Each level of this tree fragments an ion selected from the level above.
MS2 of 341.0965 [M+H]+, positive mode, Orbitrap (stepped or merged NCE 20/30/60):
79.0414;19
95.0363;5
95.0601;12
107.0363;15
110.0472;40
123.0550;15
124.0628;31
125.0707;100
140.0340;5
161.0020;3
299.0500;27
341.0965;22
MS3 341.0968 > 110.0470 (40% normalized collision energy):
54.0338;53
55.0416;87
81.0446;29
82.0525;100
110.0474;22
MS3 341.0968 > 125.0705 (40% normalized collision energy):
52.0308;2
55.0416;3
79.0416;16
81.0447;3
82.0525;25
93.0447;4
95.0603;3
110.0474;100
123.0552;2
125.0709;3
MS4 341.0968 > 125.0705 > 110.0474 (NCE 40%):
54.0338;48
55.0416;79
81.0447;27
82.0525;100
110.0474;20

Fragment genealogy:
C15H18FN2O4S+ -(C10H12FO3S)-> C5H6N2O+
C15H18FN2O4S+ -(C9H9FO3S)-> C6H9N2O+ -(CH3)-> C5H6N2O+
formula: C15H17FN2O4S
smiles: COc1ncccc1NS(=O)(=O)c1cc(F)ccc1OC(C)C
